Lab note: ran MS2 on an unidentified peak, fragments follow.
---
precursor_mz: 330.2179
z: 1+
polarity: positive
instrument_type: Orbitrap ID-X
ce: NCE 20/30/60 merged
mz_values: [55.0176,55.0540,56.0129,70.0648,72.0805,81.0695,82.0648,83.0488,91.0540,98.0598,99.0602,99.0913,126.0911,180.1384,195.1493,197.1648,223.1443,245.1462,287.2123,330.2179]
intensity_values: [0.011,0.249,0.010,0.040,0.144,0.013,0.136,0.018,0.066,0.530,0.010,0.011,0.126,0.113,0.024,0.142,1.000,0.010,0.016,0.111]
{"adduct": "[M+H]+", "neutral_mass": "329.2103", "precursor_ion": "C19H28N3O2+", "fragments": "223.1443 C12H19N2O2+, 197.1648 C11H21N2O+, 180.1384 C11H18NO+, 126.0911 C7H12NO+, 98.0598 C5H8NO+, 82.0648 C5H8N+, 72.0805 C4H10N+, 55.0540 C4H7+", "formula": "C19H27N3O2", "rdbe": "8", "groups": "amide; urea; benzene ring; piperidine; pyrrolidine", "smiles": "O=C(CC1CCN(C(=O)NCc2ccccc2)CC1)N1CCCC1"}
